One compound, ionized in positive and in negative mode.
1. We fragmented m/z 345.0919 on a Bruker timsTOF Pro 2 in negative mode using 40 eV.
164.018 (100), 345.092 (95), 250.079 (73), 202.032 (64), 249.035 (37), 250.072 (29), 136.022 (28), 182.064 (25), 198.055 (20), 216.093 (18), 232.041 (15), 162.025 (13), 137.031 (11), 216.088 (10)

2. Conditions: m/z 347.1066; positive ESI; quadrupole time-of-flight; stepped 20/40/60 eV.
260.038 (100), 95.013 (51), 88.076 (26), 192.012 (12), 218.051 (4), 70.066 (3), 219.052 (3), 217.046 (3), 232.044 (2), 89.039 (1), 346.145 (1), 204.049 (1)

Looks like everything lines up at 346.0992 from 345.0919 as [M-H]-; 346.0993 from 347.1066 as [M+H]+ neutral.
1. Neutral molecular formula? C17H18N2O4S
2. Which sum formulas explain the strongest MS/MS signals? from the [M+H]+ precursor, 260.038 C13H10NO3S+; 218.051 C11H10N2OS+; 192.012 C9H6NO2S+; 95.013 C5H3O2+; 88.076 C4H10NO+
3. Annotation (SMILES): O=C(Nc1sc2c(c1C(=O)N1CCC(O)C1)CCC2)c1ccco1
